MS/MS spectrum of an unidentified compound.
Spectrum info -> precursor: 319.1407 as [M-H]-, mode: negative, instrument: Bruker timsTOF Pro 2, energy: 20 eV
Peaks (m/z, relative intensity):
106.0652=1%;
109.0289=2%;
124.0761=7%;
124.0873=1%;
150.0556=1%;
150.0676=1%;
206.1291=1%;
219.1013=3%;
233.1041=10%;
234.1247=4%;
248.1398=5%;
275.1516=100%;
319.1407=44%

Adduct [M-H]- -> M = 319.1407 + 1.0073 = 320.1480 Da
Neutral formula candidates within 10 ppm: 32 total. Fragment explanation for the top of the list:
C10H21ClN8O2 +1.2 ppm, 100%
C15H20N4O4 -1.5 ppm, 100%
C9H21N8O3P +1.7 ppm, 100%
C13H25N2O5P -6.7 ppm, 98%
Coverage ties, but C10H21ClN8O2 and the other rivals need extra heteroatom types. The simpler C15H20N4O4 is right (-1.5 ppm; RDBE 8).
MS2 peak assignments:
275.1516 C14H19N4O2-, loss of carbon dioxide (CO2)
233.1041 C11H13N4O2-, loss of C4H6O2
124.0761 C7H10NO-, loss of C8H9N3O3
Proposed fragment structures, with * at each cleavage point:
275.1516 *C(C)(C)n1cc(NC(=O)C(C)c2c(C)noc2C)cn1
233.1041 *n1cc(NC(=O)C(C)c2c(C)noc2C)cn1
124.0761 *C(C)c1c(C)noc1C
Taken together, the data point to Cc1noc(C)c1C(C)C(=O)Nc1cnn(C(C)(C)C(=O)O)c1 (C15H20N4O4).
